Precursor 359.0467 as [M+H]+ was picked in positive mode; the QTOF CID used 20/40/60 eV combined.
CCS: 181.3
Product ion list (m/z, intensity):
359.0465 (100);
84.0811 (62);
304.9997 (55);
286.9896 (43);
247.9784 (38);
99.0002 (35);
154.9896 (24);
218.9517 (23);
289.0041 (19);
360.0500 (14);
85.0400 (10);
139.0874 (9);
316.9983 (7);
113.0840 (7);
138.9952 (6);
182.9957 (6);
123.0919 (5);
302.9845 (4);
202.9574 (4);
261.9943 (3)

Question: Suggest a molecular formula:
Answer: C14H15ClN2O5S
Question: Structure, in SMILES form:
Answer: O=C(O)c1ccc(S(=O)(=O)N2CC(=O)N(CC3CC3)C2)c(Cl)c1
